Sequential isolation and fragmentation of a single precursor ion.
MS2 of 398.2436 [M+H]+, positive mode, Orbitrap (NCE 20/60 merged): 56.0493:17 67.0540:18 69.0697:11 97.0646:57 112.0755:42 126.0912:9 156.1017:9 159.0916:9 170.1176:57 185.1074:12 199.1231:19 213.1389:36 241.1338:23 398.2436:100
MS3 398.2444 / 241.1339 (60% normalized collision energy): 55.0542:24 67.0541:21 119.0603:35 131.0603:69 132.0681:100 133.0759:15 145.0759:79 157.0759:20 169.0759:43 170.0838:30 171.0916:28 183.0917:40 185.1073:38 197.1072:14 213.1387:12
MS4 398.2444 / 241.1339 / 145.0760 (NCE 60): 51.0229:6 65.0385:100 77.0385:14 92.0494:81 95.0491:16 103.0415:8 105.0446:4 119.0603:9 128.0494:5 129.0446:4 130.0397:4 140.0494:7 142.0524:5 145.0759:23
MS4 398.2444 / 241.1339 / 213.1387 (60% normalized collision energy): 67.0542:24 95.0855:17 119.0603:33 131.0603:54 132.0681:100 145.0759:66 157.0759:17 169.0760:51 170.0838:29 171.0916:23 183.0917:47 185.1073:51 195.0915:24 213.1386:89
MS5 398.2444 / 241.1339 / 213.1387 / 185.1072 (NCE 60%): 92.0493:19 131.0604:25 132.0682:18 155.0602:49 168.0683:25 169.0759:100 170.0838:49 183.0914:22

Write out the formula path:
C23H32N3O3+, minus C8H15NO2 gives C15H17N2O+, minus C6H8O gives C9H9N2+
C23H32N3O3+, minus C8H15NO2 gives C15H17N2O+, minus CO gives C14H17N2+, minus C2H4 gives C12H13N2+
From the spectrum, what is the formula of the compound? C23H31N3O3
SMILES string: O=C(Cn1c(C2CCCCC2)nc2ccccc21)N1CCOC2(CCOCC2)C1
